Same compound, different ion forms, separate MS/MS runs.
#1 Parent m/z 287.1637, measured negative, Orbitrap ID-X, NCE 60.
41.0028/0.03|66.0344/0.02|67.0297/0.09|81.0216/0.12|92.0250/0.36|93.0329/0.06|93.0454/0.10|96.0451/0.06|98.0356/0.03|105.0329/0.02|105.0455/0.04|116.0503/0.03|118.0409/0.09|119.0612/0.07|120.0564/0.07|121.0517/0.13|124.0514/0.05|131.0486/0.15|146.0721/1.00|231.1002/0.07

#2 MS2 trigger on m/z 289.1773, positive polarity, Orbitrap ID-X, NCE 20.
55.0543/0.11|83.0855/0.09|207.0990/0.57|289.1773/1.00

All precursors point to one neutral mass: 288.1710 from 287.1637 as [M-H]-, 288.1700 from 289.1773 as [M+H]+.
MolecularFormula:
C14H20N6O
Fragment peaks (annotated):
from the [M+H]+ precursor, 207.0990 C8H11N6O+; 83.0855 C6H11+; 55.0543 C4H7+
Suggested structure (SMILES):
[nH]1nc(C(=O)N(C)C2CC(C)(C)C2)c(-c2ccnn2C)n1
